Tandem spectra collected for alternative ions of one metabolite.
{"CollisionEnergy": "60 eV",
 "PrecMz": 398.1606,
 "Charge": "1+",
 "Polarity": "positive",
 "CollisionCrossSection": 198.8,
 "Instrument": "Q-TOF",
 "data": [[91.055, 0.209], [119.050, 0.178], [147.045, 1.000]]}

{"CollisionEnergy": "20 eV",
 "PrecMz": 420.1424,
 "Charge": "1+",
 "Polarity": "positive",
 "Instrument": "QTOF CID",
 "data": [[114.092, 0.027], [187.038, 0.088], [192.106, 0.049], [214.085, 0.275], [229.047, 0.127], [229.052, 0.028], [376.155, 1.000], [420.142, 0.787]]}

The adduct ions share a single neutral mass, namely 397.1533 from 398.1606 as [M+H]+, 397.1532 from 420.1424 as [M+Na]+.
Molecular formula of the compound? C22H23NO6. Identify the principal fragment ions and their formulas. from the [M+Na]+ precursor, 376.155 C21H23NNaO4+, 229.047 C11H10NaO4+, 214.085 C11H13NNaO2+. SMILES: C(=O)(c1ccc2c(c1)CCO2)N1CCc2cc(OC)c(OC)cc2C1CC(=O)O.
